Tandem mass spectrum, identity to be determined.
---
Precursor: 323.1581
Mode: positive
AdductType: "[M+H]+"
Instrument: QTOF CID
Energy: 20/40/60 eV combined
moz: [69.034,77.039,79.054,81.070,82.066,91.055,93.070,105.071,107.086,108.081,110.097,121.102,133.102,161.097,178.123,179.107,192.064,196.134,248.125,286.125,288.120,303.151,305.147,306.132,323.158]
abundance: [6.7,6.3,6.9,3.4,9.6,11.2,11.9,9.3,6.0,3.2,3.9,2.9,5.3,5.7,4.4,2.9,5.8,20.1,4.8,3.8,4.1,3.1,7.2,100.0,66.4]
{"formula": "C14H21F3N2O3", "smiles": "NC(=O)C1CCOC1CC1CCN(C(=O)CC(F)(F)F)CC1"}
